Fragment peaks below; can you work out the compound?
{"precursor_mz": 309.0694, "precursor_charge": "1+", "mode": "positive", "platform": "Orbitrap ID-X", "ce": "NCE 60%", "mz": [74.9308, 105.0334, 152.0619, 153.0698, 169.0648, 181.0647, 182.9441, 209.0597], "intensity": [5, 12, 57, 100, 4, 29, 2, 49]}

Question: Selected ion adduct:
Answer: [M+H]+
Question: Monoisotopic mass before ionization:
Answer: 308.0619
Question: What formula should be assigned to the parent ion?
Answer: C17H13N2O2S+
Question: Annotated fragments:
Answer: 209.0597 C14H9O2+; 181.0647 C13H9O+; 153.0698 C12H9+; 152.0619 C12H8+; 105.0334 C7H5O+
Question: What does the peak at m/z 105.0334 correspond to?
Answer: C7H5O+
Question: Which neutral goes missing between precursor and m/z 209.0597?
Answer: C3H4N2S
Question: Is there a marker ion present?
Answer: 105.0334 = benzoyl
Question: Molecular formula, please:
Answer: C17H12N2O2S
Question: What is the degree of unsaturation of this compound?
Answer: 13
Question: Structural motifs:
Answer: amide; ketone; benzene ring; thiazole
Question: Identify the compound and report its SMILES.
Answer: C(=O)(Nc1nccs1)c1ccc(C(=O)c2ccccc2)cc1
